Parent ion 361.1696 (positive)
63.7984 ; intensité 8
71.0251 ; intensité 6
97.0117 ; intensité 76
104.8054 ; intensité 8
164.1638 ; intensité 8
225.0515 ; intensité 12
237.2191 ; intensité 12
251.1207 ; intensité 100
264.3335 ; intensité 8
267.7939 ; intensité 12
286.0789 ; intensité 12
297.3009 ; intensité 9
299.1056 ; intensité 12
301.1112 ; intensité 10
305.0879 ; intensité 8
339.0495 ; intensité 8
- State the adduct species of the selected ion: [M+H]+
- Give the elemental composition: C18H24N4O2S
- MS2 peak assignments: 301.1112 C15H17N4OS+; 286.0789 C15H14N2O2S+; 251.1207 C13H19N2OS+; 71.0251 C2H3N2O+
- Seeing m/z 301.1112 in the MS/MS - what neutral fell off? C3H8O
- What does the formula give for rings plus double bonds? 9
- In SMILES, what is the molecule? c1csc(C(C)(C)C(=O)N2CCN(C)C(c3nc(C4CC4)no3)C2)c1
- Instrument: Bruker timsTOF Pro 2
- Energy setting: 20/40/60 eV combined
- CCS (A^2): 264.6
